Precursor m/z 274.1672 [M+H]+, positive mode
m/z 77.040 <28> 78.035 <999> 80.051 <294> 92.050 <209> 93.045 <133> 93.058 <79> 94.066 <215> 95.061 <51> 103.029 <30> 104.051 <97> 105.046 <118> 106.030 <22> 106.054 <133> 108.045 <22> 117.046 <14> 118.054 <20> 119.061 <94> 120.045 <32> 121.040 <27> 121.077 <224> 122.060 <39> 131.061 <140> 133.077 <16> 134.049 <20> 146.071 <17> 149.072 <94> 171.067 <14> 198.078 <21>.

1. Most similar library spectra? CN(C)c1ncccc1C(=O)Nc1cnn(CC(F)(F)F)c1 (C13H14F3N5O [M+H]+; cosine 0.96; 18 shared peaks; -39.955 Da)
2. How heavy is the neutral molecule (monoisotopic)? 273.1590
3. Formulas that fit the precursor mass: C13H24ClN3O (-3.2 ppm), C14H19N5O (+3.5 ppm), C14H27NS2 (+5.2 ppm), C11H23N5OS (-8.8 ppm); 10 CHNOPSFCl formulas within 10 ppm
4. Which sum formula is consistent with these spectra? C14H19N5O
5. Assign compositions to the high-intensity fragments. 131.061 C8H7N2+; 121.077 C7H9N2+; 106.054 C6H6N2+; 94.066 C6H8N+; 93.045 C5H5N2+; 92.050 C6H6N+; 80.051 C5H6N+; 78.035 C5H4N+
6. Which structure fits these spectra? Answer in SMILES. CC(C)n1cc(NC(=O)c2cccnc2N(C)C)cn1
7. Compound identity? 2-(dimethylamino)-N-[1-(propan-2-yl)-1H-pyrazol-4-yl]pyridine-3-carboxamide
8. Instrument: Bruker timsTOF Pro 2
9. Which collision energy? 60 eV
10. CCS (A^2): 171.6
